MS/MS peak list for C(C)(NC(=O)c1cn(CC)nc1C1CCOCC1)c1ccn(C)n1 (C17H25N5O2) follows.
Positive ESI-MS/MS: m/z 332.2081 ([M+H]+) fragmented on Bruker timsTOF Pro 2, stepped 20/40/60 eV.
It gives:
109.0771 815 C6H9N2+
133.0769 175 C8H9N2+
135.0928 91 C8H11N2+
151.1239 105 C9H15N2+
161.1083 442 C10H13N2+
163.0874 214 C9H11N2O+
179.1189 228 C10H15N2O+
207.1133 999 C11H15N2O2+
Ion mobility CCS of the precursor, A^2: 182.4
